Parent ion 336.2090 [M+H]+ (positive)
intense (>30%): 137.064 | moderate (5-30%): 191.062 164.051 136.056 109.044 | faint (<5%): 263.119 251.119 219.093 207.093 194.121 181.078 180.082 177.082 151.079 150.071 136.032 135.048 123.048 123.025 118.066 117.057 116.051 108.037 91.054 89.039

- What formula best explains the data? C18H26FN3O2
- Identify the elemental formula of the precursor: C18H27FN3O2+
- Annotated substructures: amide; methoxy; tertiary amine; aniline nitrogen; benzene ring; piperazine; aryl fluoride
- Top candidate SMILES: COCC1(NC(=O)c2ccc(N3CCN(C)CC3)c(F)c2)CCC1
- MS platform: Bruker timsTOF Pro 2
- CE: 60 eV
- CCS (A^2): 196.9
